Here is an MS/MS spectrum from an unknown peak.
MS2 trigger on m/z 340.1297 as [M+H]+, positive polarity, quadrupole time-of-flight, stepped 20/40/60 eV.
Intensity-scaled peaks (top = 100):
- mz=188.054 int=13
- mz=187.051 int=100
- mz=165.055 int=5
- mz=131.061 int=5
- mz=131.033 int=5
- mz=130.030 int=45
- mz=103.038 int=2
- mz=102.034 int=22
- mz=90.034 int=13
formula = C18H17N3O4
smiles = Cc1noc(-c2ccccc2C(=O)Nc2ccc(OCCO)cc2)n1
